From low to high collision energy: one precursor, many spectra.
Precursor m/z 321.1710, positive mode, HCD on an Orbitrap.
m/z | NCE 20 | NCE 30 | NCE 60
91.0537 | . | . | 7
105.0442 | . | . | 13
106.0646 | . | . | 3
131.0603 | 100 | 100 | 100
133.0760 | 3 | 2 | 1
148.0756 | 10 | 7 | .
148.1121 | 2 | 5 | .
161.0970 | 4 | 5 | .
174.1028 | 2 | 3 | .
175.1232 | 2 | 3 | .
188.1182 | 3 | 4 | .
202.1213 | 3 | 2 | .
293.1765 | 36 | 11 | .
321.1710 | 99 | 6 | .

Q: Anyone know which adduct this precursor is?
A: [M+H]+
Q: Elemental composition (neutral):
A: C19H20N4O
Q: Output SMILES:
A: O=C1CN(Cc2cn3ccccc3n2)CCN1Cc1ccccc1
